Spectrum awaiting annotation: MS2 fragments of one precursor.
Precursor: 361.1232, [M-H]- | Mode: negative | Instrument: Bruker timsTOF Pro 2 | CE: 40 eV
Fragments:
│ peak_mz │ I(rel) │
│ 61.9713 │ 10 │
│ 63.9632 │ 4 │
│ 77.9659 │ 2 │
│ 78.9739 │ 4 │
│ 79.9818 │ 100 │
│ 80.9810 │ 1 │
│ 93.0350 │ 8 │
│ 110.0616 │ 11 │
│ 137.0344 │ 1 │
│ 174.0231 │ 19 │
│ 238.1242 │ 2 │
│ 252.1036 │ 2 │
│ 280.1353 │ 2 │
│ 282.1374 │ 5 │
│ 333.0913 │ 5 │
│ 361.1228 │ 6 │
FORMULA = C18H22N2O4S
SMILES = C(=O)(NCC1(c2ccccc2)CCC1)c1c(C)oc(C)c1S(N)(=O)=O
